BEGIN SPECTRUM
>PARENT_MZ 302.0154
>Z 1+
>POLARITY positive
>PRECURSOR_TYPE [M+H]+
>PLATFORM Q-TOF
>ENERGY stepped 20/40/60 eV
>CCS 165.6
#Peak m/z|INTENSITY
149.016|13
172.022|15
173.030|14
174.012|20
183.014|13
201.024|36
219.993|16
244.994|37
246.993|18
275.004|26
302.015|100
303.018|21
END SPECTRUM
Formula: C14H8ClN3OS
Name: 2-[5-(4-chlorophenyl)-4-oxo-3H,4H-thieno[2,3-d]pyrimidin-3-yl]acetonitrile
Smiles: N#CCn1cnc2scc(-c3ccc(Cl)cc3)c2c1=O
